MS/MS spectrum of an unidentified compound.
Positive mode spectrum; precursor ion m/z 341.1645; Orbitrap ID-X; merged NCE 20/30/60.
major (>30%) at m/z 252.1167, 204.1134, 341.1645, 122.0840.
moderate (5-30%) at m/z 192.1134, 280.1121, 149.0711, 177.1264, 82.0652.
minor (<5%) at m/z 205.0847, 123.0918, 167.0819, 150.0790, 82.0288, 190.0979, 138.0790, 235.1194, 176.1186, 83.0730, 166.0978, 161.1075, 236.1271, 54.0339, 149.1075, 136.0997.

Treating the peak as [M+H]+ leaves a neutral of 341.1645 - 1.0073 = 340.1572 Da.
For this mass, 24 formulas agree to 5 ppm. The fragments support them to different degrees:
C13H18F2N8O +0.2 ppm, 62%
C15H24N4O3S +0.9 ppm, 100%
C9H25N8O2PS +4.0 ppm, 97%
The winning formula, C15H24N4O3S, shows a +0.9 ppm deviation and RDBE 6.
My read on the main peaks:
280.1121 C13H18N3O2S+, loss of C2H7NO
252.1167 C12H18N3OS+, loss of C3H7NO2
204.1134 C11H14N3O+, loss of C4H11NO2S
192.1134 C10H14N3O+, loss of C5H11NO2S
150.0790 C8H10N2O+, loss of C7H15N2O2S
149.0711 C8H9N2O+, loss of C7H16N2O2S
123.0918 C7H11N2+, loss of C8H14N2O3S
122.0840 C7H10N2+, loss of C8H15N2O3S
82.0652 C5H8N+, loss of C10H17N3O3S
Here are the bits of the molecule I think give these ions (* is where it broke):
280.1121 *C(=O)C(CCSC)NC(=O)c1cnc2n1CCCC2
252.1167 *C(CCSC)NC(=O)c1cnc2n1CCCC2
204.1134 *CCC(*)NC(=O)c1cnc2n1CCCC2
192.1134 *CC(*)NC(=O)c1cnc2n1CCCC2
It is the C15H24N4O3S compound drawn as CON(C)C(=O)C(CCSC)NC(=O)c1cnc2n1CCCC2.
